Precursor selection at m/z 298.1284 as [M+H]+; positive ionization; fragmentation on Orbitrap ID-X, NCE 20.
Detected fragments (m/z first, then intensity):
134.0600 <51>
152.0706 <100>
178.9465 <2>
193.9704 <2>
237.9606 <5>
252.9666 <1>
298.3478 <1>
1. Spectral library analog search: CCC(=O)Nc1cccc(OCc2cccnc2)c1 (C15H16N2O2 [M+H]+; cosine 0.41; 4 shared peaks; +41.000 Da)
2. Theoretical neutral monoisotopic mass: 297.1212
3. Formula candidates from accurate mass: C14H19NO6 (-0.4 ppm), C8H20FN7S2 (+1.9 ppm), C9H20ClN5O4 (+2.5 ppm), C15H15N5O2 (-4.9 ppm); 14 CHNOPSFCl formulas within 5 ppm
4. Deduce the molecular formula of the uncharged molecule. C14H19NO6
5. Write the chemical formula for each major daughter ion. 152.0706 C8H10NO2+, 134.0600 C8H8NO+
6. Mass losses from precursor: C6H10O4 (an anhydro-deoxyhexose) to 152.0706
7. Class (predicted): Carbohydrates and carbohydrate conjugates
8. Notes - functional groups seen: ester; alcohol; aniline nitrogen; glycoside; benzene ring
9. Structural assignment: CNc1ccccc1C(=O)OC1OC(C)C(O)C(O)C1O
